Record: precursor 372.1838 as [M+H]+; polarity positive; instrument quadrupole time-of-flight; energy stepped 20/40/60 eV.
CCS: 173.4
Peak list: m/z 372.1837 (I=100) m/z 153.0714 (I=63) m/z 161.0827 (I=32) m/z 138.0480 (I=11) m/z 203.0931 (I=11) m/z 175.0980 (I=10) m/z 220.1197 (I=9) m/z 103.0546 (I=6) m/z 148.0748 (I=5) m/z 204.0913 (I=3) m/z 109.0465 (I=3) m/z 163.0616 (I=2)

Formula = C19H22FN5O2
Smiles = n1cnn2c(C)c(CCC(=O)NC(C)c3ccc(OC)c(F)c3)c(C)nc12
